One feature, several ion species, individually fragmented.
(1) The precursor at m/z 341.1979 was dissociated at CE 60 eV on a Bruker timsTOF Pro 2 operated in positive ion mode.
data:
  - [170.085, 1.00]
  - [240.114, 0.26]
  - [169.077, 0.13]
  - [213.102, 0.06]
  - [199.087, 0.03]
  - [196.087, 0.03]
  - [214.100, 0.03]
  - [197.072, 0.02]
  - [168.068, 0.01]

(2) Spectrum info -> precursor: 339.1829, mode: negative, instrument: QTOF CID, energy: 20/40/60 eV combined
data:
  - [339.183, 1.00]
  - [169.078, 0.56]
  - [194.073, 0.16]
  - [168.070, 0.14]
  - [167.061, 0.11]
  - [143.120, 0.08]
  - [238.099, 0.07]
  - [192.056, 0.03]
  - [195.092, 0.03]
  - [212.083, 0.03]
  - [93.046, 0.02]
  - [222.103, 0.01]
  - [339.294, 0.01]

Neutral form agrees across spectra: 340.1906 from 341.1979 as [M+H]+; 340.1902 from 339.1829 as [M-H]-.
- State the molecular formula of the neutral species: C19H24N4O2
- Assign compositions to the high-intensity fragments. from the [M+H]+ precursor, 240.114 C14H14N3O+; 213.102 C13H13N2O+; 199.087 C12H11N2O+; 170.085 C11H10N2+; 169.077 C11H9N2+
- Compound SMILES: C(=O)(NC(C)CC)C(C)NC(=O)c1ccc(Nc2ccncc2)cc1
- Name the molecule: N-(butan-2-yl)-2-({4-[(pyridin-4-yl)amino]phenyl}formamido)propanamide
